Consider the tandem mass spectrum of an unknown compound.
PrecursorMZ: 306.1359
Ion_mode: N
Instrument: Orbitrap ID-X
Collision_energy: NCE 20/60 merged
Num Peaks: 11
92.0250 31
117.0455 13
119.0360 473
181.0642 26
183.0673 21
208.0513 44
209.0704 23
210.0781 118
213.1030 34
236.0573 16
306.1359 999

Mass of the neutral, [M-H]- basis: 306.1359 + 1.0073 = 307.1432 Da
There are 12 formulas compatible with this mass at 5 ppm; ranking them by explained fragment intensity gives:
C17H17N5O -0.4 ppm, 100%
C14H18FN5O2 -4.2 ppm, 75%
C12H17F4N5 +3.8 ppm, 71%
C9H21N7O3S +1.7 ppm, 39%
Final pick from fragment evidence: C17H17N5O, at -0.4 ppm, RDBE 12.
Proposed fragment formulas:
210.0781 C11H8N5-, loss of C6H8O
119.0360 C5H3N4-, loss of C12H13NO
Pieces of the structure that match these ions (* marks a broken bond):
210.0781 *Nc1cccc(-c2ccc3nncn3n2)c1
119.0360 *c1ccc2nncn2n1
It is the C17H17N5O compound drawn as O=C(Nc1cccc(-c2ccc3nncn3n2)c1)C1CCCC1.
